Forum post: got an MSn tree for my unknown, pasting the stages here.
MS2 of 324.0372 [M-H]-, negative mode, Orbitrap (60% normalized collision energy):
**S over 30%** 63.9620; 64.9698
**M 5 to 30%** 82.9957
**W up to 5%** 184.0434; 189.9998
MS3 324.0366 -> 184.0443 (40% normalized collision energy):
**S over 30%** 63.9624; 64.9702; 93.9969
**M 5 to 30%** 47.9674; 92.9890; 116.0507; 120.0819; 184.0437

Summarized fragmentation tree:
C14H14NO4S2- -(C6H4O2S)-> C8H10NO2S-
What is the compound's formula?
C14H15NO4S2
Structure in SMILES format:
Cc1ccc(C(=O)O)cc1S(=O)(=O)N(C)Cc1cccs1
